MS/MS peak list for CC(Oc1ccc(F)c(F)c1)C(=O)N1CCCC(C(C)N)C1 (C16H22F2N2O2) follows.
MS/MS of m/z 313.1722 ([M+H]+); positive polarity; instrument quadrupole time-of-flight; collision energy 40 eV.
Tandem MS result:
mz | intensity | annotation
157.0467 | 1.00 | C8H7F2O+
112.1124 | 0.54 | C7H14N+
129.0517 | 0.30 | C7H7F2+
152.1074 | 0.21 | C9H14NO+
96.0813 | 0.18 | C6H10N+
127.0358 | 0.17 | C7H5F2+
109.0453 | 0.15 | C7H6F+
138.1285 | 0.13 | C9H16N+
